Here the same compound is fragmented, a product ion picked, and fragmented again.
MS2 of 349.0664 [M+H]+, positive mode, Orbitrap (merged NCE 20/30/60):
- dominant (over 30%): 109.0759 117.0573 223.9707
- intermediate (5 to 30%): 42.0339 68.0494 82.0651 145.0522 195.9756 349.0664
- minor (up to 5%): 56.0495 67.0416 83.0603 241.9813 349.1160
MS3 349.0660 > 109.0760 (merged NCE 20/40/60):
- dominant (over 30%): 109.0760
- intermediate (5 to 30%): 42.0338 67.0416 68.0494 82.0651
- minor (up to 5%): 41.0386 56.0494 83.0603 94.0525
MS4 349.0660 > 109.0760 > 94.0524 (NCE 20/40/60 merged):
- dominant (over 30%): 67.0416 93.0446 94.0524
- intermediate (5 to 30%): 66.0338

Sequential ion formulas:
C15H18BrN4O+ -(C9H9BrN2O)-> C6H9N2+ -(CH3)-> C5H6N2+
{"formula": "C15H17BrN4O", "smiles": "Cn1cc(CCNC(=O)c2cc(Br)cnc2C2CC2)cn1", "name": "5-bromo-2-cyclopropyl-N-[2-(1-methyl-1H-pyrazol-4-yl)ethyl]pyridine-3-carboxamide"}
